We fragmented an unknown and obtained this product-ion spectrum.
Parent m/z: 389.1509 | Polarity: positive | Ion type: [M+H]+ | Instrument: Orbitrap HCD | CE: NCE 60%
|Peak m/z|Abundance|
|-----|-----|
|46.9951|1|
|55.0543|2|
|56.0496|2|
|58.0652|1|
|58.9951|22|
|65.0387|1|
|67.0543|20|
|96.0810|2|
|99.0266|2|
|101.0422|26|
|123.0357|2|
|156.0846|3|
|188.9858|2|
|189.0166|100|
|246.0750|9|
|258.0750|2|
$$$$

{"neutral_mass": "388.1432", "precursor_ion": "C18H24F3N2O2S+", "fragments": "101.0422 C5H9S+; 67.0543 C5H7+; 58.9951 C2H3S+", "formula": "C18H23F3N2O2S", "rdbe": "7", "groups": "amide, tertiary amine, thioether, benzene ring, trifluoromethyl", "smiles": "O=C(c1ccc(OC(F)(F)F)cc1)N1CCCN(C2CCSCC2)CC1"}
